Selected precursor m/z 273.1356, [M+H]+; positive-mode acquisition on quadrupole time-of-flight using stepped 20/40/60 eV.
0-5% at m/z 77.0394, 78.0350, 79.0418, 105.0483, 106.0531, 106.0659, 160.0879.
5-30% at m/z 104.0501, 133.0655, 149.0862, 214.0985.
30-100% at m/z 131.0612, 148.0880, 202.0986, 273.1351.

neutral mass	272.1273
formula	C14H16N4O2
rdbe	9
groups	amide; pyridine
name	1-{3-[3-(3-ethylpyridin-2-yl)-1,2,4-oxadiazol-5-yl]azetidin-1-yl}ethan-1-one
smiles	c1(C2CN(C(C)=O)C2)nc(-c2ncccc2CC)no1
